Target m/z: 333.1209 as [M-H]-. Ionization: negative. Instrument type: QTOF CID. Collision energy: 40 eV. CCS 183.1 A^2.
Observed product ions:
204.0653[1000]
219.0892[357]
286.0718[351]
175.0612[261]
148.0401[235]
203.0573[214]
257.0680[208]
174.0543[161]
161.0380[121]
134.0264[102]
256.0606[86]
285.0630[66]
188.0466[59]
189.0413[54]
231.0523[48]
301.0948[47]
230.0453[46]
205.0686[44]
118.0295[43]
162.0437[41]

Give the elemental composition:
C15H18N4O5
Which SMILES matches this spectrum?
COC(=O)CCC(=O)Nc1nnc(-c2ccc(OC)cc2OC)[nH]1
